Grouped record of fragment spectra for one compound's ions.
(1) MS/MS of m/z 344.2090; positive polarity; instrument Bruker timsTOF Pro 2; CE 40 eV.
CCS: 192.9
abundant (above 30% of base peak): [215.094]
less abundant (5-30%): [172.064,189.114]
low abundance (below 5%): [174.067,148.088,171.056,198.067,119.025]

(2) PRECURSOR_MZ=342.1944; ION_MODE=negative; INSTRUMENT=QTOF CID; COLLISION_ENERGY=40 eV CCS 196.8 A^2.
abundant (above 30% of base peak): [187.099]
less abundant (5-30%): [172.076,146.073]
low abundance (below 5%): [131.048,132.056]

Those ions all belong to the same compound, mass 343.2017 from 344.2090 as [M+H]+, 343.2017 from 342.1944 as [M-H]-.
- Predicted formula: C18H25N5O2
- Identify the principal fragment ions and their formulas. from the [M-H]- precursor, 187.099 C10H11N4-, 146.073 C8H8N3-
- Structure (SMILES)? Cc1cc(C)n(-c2ccc(NC(=O)NCCC3CCCCO3)cn2)n1
